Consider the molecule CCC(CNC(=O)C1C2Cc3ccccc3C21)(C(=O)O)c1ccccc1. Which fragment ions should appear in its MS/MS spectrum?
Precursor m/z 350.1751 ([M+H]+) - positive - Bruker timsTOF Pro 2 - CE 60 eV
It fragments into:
DOMINANT (over 30%)	129.070 [C10H9+], 128.063 [C10H8+]
INTERMEDIATE (5 to 30%)	157.066 [C11H9O+], 127.055 [C10H7+], 115.055 [C9H7+], 91.055 [C7H7+]
